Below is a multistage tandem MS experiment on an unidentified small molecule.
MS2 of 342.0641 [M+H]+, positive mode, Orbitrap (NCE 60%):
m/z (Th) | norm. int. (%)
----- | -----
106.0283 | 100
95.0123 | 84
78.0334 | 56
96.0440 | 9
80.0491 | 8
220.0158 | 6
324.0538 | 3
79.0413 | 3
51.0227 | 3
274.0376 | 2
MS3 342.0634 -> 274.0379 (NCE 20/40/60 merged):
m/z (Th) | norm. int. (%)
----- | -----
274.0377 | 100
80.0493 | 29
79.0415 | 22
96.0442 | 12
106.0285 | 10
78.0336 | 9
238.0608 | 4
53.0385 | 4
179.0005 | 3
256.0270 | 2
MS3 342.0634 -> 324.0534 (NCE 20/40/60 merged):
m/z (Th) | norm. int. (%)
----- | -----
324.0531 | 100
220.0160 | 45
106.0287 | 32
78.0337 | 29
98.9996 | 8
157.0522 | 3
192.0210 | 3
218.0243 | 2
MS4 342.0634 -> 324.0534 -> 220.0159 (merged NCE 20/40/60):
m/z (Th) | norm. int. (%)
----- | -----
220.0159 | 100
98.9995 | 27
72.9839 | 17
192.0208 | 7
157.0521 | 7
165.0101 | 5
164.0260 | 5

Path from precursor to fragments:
C17H13ClN3O3+ -(C4H4O)-> C13H9ClN3O2+
C17H13ClN3O3+ -(H2O)-> C17H11ClN3O2+ -(C6H4N2)-> C11H7ClNO2+
Q: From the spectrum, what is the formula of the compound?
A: C17H12ClN3O3
Q: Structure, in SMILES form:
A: O=C(Nc1ccc(NC(=O)c2ccco2)c(Cl)c1)c1cccnc1
Q: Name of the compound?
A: N-[3-chloro-4-(2-furoylamino)phenyl]nicotinamide
